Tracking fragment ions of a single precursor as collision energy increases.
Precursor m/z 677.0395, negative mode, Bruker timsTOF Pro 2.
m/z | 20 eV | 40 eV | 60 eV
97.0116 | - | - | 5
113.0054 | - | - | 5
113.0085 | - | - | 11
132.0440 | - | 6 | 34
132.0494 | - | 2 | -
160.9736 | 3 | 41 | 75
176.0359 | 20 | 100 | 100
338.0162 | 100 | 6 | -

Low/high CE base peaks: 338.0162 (C14H12NO5S2-) / 176.0359 (C9H6NO3-).
{"adduct": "[2M-H]-", "fragments": "338.0162 C14H12NO5S2-, 176.0359 C9H6NO3-, 160.9736 C5H5O2S2-, 132.0440 C8H6NO-", "formula": "C14H13NO5S2", "name": "3-{[(3-methanesulfonylthiophen-2-yl)formamido]methyl}benzoic acid", "smiles": "CS(=O)(=O)c1ccsc1C(=O)NCc1cccc(C(=O)O)c1"}
